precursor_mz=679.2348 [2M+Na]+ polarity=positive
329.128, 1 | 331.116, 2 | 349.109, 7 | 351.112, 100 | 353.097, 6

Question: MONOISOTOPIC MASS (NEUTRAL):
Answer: 328.1223
Question: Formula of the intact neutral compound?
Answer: C18H17FN2O3
Question: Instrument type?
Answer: Bruker timsTOF Pro 2
Question: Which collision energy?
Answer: 20 eV
Question: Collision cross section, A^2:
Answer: 250.2
